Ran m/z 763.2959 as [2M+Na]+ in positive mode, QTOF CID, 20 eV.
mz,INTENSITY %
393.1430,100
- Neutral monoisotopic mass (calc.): 370.1529
- Which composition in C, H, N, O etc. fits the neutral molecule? C20H22N2O5
